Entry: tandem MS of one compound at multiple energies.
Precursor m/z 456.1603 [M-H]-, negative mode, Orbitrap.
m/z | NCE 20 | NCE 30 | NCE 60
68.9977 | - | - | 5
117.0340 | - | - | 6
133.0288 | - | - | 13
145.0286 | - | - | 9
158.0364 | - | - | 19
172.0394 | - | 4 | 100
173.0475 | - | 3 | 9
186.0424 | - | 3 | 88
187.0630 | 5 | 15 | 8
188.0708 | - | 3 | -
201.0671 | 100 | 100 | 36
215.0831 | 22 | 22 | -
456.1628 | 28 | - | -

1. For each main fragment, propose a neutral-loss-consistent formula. 215.0831 C12H11N2O2-, 201.0671 C11H9N2O2-
2. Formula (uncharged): C23H27N3O5S
3. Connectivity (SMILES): COc1ccc(-c2ccc(=O)n(CCNS(=O)(=O)c3cc(C)c(OC)c(C)c3C)n2)cc1
